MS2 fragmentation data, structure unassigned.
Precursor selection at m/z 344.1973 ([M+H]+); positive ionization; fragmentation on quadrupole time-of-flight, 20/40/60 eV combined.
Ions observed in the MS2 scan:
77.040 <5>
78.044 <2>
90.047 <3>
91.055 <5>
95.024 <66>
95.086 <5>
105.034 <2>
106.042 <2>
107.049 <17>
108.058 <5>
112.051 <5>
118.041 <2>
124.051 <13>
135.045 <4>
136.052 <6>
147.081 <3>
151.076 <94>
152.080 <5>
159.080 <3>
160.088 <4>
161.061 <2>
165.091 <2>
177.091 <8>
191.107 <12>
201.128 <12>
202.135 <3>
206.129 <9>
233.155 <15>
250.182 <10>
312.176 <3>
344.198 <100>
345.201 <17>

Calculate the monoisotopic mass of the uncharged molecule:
343.1896
What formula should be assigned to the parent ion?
C19H26N3O3+
Assign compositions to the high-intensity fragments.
151.076 C9H11O2+, 107.049 C7H7O+, 95.024 C4H3N2O+
Identify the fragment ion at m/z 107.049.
C7H7O+
Substructure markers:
107.049 = hydroxybenzyl
Molecular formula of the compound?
C19H25N3O3
Unsaturation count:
9
Can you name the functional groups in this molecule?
amide; methoxy; benzene ring; piperidine; pyrazole
Top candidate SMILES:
COc1ccc(CCC2CCCCN2C(=O)c2cc[nH]n2)cc1OC
Library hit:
2-[2-(3,4-dimethoxyphenyl)ethyl]-1-(1H-pyrazole-3-carbonyl)piperidine
